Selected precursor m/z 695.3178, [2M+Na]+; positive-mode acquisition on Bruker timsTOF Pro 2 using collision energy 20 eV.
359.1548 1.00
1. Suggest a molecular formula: C18H22F2N2O2
2. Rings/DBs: 8
